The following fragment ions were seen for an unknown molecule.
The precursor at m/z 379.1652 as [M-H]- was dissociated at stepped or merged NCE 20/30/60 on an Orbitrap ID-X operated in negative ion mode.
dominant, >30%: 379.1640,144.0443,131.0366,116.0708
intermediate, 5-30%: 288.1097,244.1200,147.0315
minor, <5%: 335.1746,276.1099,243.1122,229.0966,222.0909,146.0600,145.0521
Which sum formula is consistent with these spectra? C22H24N2O4. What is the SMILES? CC(C)C(NC(=O)Cn1ccc2cc(OCc3ccccc3)ccc21)C(=O)O.
